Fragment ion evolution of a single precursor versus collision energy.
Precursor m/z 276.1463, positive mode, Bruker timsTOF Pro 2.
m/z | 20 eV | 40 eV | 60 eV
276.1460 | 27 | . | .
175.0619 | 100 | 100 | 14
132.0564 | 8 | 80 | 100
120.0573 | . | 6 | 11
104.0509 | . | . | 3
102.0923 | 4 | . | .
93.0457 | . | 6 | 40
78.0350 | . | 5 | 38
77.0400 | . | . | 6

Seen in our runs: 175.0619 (C8H7N4O+) tops the low-energy scan, 132.0564 (C7H6N3+) tops the high-energy scan.
Q: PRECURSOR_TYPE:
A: [M+H]+
Q: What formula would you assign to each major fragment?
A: 175.0619 C8H7N4O+, 132.0564 C7H6N3+, 120.0573 C6H6N3+, 93.0457 C5H5N2+, 78.0350 C5H4N+
Q: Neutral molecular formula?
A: C13H17N5O2
Q: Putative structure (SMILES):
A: O1CCN(C(=O)NCc2nnc3ccccn23)C(C)C1
